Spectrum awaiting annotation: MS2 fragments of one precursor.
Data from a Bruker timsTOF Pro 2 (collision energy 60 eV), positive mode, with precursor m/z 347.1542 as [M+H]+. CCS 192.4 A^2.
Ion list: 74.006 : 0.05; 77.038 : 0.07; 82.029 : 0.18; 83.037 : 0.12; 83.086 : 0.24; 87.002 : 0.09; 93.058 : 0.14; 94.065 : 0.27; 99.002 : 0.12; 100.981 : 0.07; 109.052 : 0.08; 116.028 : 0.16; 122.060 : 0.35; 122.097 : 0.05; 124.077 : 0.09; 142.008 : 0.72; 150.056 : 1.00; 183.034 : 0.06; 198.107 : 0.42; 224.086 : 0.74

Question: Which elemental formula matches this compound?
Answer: C17H22N4O2S
Question: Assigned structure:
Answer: O=C(Nc1nnc(CC2CCCCC2)s1)c1coc(CC2CC2)n1
